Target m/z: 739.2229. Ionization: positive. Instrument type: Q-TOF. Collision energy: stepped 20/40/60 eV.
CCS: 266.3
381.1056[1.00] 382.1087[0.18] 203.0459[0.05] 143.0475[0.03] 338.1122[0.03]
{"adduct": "[2M+Na]+", "neutral_mass": "358.1165", "formula": "C18H18N2O6", "smiles": "CC(NC(=O)c1ccc2c(n1)OCCO2)c1ccc(OCC(=O)O)cc1", "name": "2-{4-[1-({2H,3H-[1,4]dioxino[2,3-b]pyridin-6-yl}formamido)ethyl]phenoxy}acetic acid"}
